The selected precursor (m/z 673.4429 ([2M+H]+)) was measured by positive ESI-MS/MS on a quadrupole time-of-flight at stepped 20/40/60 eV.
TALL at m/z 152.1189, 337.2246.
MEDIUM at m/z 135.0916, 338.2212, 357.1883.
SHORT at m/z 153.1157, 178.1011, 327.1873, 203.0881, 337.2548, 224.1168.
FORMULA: C17H28N4O3
FRAGMENTS: 337.2246 C17H29N4O3+, 152.1189 C8H14N3+, 135.0916 C8H11N2+
SMILES: COCC1(CNC(=O)N2CCCCC2c2cc[nH]n2)CCOCC1
